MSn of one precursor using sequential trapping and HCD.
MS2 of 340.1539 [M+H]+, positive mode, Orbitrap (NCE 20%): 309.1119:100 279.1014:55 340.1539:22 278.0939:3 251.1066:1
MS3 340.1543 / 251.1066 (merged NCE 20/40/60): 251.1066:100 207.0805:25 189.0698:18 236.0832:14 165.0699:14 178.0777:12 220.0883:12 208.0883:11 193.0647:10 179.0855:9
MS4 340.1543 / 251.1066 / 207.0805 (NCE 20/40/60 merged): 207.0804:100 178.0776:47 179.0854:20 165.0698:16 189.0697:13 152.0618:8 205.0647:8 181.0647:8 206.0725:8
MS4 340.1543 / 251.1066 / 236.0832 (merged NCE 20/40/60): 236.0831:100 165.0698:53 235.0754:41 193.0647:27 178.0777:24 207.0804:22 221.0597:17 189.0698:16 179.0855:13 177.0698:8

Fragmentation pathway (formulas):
C20H22NO4+, minus C3H7NO2 gives C17H15O2+, minus C2H4O gives C15H11O+
C20H22NO4+, minus C3H7NO2 gives C17H15O2+, minus CH3 gives C16H12O2+
Formula	C20H21NO4
Class	Alkaloids and derivatives / Aporphines
Smiles	COc1cc2c(cc1OC)-c1c3c(cc4c1C(C2)N(C)CC4)OCO3
Name	L-dicentrine
